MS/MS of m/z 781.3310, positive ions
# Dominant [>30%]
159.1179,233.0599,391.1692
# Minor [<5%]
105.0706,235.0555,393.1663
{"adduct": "[2M+H]+", "formula": "C20H26N2O4S", "fragments": "159.1179 C12H15+; 105.0706 C8H9+", "rdbe": "9", "smiles": "Cc1cccc(C2(NC(=O)c3cc(S(=O)(=O)N(C)C)oc3C)CCCC2)c1", "name": "5-(dimethylsulfamoyl)-2-methyl-N-[1-(3-methylphenyl)cyclopentyl]furan-3-carboxamide", "instrument": "Bruker timsTOF Pro 2", "collision_energy": "20/40/60 eV combined", "ccs": "266.8"}
